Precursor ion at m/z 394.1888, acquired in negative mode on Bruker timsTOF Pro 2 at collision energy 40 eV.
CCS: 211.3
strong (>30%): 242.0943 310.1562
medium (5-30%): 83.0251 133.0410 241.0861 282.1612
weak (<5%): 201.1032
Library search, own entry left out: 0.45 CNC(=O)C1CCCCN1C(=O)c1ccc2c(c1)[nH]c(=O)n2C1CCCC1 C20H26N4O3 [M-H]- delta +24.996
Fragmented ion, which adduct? [M-H]-
neutral_monoisotopic_mass: 395.1957
What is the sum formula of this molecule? C21H25N5O3
Major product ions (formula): 310.1562 C18H20N3O2-, 242.0943 C13H12N3O2-, 83.0251 C3H3N2O-
Ring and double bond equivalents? 12
Structural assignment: Cc1nc(C2(NC(=O)c3ccc4c(c3)[nH]c(=O)n4C3CCCC3)CCCC2)no1
